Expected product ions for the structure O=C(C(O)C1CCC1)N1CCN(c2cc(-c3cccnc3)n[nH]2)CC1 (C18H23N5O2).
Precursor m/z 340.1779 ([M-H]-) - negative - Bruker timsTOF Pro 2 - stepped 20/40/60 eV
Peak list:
Product m/z | 158.0606 | 159.0682 | 171.0682 | 184.0760 | 185.0835 | 228.1257 | 340.1783
rel. int. | 0.08 | 0.32 | 0.11 | 0.03 | 0.18 | 0.56 | 1.00
ann | - | C8H7N4- | C9H7N4- | - | C10H9N4- | C12H14N5- | C18H22N5O2-
